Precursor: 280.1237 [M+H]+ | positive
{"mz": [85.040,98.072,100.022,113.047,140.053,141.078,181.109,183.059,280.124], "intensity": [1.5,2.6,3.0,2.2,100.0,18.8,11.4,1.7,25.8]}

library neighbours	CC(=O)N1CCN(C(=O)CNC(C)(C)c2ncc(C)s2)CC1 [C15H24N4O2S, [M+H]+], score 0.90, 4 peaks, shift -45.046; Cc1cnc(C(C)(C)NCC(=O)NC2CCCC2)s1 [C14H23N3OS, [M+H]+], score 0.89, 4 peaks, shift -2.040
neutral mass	279.1154
candidate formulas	C12H17N5OS (+3.7 ppm), C9H15F2N5O3 (+7.6 ppm), C11H21NO5S (+8.5 ppm); 22 CHNOPSFCl formulas within 10 ppm
formula	C12H17N5OS
smiles	CCn1nncc1C(=O)NC(C)(C)c1ncc(C)s1
name	1-ethyl-N-[2-(5-methyl-1,3-thiazol-2-yl)propan-2-yl]-1H-1,2,3-triazole-5-carboxamide
instrument	Bruker timsTOF Pro 2
collision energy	20 eV
